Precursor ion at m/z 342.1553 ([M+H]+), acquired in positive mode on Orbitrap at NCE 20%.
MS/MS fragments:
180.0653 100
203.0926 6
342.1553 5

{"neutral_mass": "341.1488", "formula": "C17H19N5O3", "fragments": "203.0926 C10H11N4O+, 180.0653 C9H10NO3+", "smiles": "COc1cn(CC(=O)NCCc2nnc3ccccn23)c(C)cc1=O"}
